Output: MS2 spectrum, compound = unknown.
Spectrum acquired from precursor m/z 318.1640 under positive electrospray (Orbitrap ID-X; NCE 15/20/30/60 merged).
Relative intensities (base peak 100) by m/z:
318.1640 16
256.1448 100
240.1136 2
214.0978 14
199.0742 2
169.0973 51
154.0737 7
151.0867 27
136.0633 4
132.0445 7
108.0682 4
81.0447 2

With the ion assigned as [M+H]+, the free molecule has mass 318.1640 - 1.0073 = 317.1567.
Formula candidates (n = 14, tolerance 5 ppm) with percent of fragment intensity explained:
C9H25ClFN7S +0.8 ppm, 55%
C17H23N3OS +1.7 ppm, 74%
C14H24FN3O2S -1.9 ppm, 43%
Since C17H23N3OS explains more fragment intensity than any rival, it was chosen (+1.7 ppm, RDBE 8).
Top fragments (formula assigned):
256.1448 C15H18N3O+, loss of C2H6S
214.0978 C12H12N3O+, loss of C5H12S
151.0867 C8H11N2O+, loss of C9H13NS
136.0633 C7H8N2O+, loss of C10H16NS
132.0445 C8H6NO+, loss of C9H18N2S
108.0682 C6H8N2+, loss of C11H16NOS
Taken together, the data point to CCSCc1cccc(NC(=O)c2cc(C(C)C)n(C)n2)c1 (C17H23N3OS).
